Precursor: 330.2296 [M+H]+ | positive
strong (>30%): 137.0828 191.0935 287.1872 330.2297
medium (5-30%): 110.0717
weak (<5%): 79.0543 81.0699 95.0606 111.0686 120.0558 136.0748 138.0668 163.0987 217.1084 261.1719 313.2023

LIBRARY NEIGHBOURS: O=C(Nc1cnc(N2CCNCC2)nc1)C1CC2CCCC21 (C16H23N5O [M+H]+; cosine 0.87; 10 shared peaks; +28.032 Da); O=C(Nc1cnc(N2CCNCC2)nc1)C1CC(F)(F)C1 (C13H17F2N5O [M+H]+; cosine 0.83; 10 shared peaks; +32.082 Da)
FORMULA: C18H27N5O
FRAGMENTS: 287.1872 C16H23N4O+; 191.0935 C9H11N4O+; 163.0987 C8H11N4+; 137.0828 C6H9N4+; 81.0699 C6H9+
SMILES: O=C(Nc1cnc(N2CCNCC2)nc1)C1CC2(CCCCC2)C1
INSTRUMENT: Bruker timsTOF Pro 2
COLLISION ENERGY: 20/40/60 eV combined
CCS: 195.7
